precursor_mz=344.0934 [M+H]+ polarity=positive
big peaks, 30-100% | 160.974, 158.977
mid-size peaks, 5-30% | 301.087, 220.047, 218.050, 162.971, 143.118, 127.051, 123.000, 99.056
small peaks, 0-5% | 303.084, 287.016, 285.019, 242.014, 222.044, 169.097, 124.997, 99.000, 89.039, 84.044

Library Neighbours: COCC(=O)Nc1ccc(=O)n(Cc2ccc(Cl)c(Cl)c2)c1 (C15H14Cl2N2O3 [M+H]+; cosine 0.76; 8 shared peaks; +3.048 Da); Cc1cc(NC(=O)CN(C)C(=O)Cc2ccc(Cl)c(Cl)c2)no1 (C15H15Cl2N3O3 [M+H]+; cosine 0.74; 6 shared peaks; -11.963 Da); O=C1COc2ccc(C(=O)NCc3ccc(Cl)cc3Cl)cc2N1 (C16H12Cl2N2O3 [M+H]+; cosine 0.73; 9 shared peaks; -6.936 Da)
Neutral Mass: 343.0854
Formula: C15H19Cl2N3O2
Fragments: 218.050 C10H14Cl2N+; 158.977 C7H5Cl2+; 143.118 C7H15N2O+; 127.051 C5H7N2O2+; 99.056 C4H7N2O+
Smiles: C1(NC(N)=O)(C(=O)N(Cc2ccc(Cl)c(Cl)c2)C(C)C)CC1
Instrument: Bruker timsTOF Pro 2
Collision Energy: 20/40/60 eV combined
Ccs: 172.4
